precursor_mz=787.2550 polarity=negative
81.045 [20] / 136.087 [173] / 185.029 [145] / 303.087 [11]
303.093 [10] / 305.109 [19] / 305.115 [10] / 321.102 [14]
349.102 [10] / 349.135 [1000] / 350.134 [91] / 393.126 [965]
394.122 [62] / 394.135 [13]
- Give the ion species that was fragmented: [2M-H]-
- Exact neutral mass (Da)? 394.1311
- Neutral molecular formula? C17H22N4O5S
- Identify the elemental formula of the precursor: C34H43N8O10S2-
- Translate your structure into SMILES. CCOc1ccc(S(=O)(=O)N2CCCC(c3nncn3C)C2)cc1C(=O)O
- Instrument: Bruker timsTOF Pro 2
- Which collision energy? stepped 20/40/60 eV
- CCS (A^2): 259.5
